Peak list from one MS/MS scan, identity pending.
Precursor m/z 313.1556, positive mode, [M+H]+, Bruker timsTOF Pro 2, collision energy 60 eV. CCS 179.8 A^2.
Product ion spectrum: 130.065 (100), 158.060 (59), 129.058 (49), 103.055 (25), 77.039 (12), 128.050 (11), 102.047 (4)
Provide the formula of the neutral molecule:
C18H20N2O3
Structural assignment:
c1ccc2c(C(=O)N3CCC(C(=O)OCC)CC3)cccc2n1
